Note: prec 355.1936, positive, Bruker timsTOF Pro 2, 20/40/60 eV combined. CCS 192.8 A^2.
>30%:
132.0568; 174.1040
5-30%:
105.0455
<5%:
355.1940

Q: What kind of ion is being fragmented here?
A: [M+H]+
Q: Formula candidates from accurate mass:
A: C20H23FN4O (+2.1 ppm), C16H28F2O6 (+2.6 ppm), C10H24F2N10S (-3.1 ppm), C14H28ClFN4O3 (+8.3 ppm); 46 CHNOPSFCl formulas within 10 ppm
Q: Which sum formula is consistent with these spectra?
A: C20H23FN4O
Q: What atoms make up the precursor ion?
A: C20H24FN4O+
Q: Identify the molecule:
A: 3-(3-fluorophenoxy)-1-{[1-(propan-2-yl)-1H-pyrazolo[3,4-b]pyridin-5-yl]methyl}pyrrolidine
Q: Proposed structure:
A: CC(C)n1ncc2cc(CN3CCC(Oc4cccc(F)c4)C3)cnc21
